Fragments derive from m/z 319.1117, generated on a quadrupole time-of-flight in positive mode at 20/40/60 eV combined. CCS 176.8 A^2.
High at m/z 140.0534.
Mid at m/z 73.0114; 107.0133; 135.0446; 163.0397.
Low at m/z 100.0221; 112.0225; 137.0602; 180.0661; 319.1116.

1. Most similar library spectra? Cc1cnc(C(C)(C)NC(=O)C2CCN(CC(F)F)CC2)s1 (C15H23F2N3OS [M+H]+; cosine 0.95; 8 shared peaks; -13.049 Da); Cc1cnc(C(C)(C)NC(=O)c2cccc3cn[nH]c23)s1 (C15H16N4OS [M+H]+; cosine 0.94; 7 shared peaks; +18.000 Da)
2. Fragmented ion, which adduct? [M+H]+
3. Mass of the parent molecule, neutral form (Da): 318.1038
4. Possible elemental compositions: C16H16ClFN4 (-1.0 ppm), C16H18N2O3S (+1.9 ppm), C9H18F3N4O3P (-7.7 ppm); 64 CHNOPSFCl formulas within 10 ppm
5. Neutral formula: C16H18N2O3S
6. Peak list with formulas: 163.0397 C9H7O3+; 140.0534 C7H10NS+; 135.0446 C8H7O2+; 107.0133 C6H3O2+; 100.0221 C4H6NS+
7. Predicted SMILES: Cc1cnc(C(C)(C)NC(=O)c2ccc3c(c2)OCCO3)s1
